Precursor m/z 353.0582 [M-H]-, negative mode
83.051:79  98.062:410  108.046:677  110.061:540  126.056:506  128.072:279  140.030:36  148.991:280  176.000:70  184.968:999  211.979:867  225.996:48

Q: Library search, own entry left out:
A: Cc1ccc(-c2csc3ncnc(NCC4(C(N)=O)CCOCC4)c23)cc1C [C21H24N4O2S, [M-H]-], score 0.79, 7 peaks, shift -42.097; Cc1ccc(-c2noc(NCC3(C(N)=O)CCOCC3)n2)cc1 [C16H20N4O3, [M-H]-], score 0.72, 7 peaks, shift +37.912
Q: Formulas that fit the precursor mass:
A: C15H16Cl2N4O2 (+1.3 ppm), C13H20ClO7P (+5.5 ppm), C9H19FO11S (+6.4 ppm); 142 CHNOPSFCl formulas within 10 ppm
Q: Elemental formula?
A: C15H16Cl2N4O2
Q: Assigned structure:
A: O1CCC(CNc2cnc3cc(Cl)c(Cl)cc3n2)(C(N)=O)CC1
Q: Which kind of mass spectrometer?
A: Bruker timsTOF Pro 2
Q: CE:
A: 60 eV
Q: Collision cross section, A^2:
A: 181.6
